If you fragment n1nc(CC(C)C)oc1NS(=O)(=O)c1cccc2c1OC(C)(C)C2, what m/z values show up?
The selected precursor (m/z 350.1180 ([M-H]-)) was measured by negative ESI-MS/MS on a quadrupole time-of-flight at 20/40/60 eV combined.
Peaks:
mz <- c(89.040, 139.075, 147.082, 211.044, 251.050, 350.118)
ab <- c(3, 4, 36, 27, 86, 100)
ann <- c("C7H5-", NA, "C10H11O-", "C10H11O3S-", NA, "C16H20N3O4S-")
